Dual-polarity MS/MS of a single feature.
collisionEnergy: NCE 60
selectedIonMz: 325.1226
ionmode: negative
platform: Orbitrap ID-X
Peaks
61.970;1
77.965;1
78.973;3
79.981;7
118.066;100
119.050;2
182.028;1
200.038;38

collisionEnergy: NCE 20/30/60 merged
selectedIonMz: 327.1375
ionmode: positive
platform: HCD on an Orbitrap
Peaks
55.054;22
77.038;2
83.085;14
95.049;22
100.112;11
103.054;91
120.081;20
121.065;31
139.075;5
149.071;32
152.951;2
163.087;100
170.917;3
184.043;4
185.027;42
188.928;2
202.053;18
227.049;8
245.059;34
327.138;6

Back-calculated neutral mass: 326.1299 from 325.1226 as [M-H]-; 326.1302 from 327.1375 as [M+H]+.
{"formula": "C15H22N2O4S", "fragments": "from the [M-H]- precursor, 200.038 C8H10NO3S-; 79.981 H2NO2S-", "class": "Benzenoids > Benzene and substituted derivatives > Benzenesulfonamides", "smiles": "c1(S(=O)(=O)NC(=O)NC2CCCCC2)ccc(C(C)O)cc1", "name": "Hydroxyhexamide"}
